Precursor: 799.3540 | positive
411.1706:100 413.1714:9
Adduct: [2M+Na]+
Mass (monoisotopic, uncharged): 388.1821
Give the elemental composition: C21H28N2O3S
Write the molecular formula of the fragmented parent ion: C42H56N4NaO6S2+
Which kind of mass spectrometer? Bruker timsTOF Pro 2
CE: 20/40/60 eV combined
CCS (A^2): 279.1
